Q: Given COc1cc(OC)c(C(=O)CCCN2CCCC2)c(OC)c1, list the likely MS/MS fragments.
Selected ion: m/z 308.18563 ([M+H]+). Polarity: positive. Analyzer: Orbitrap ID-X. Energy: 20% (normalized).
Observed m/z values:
(98.05971 2) = C5H8NO+
(140.10677 100) = C8H14NO+
(237.11192 96) = C13H17O4+
(290.17468 2) = C17H24NO3+
(308.18549 33) = C17H26NO4+
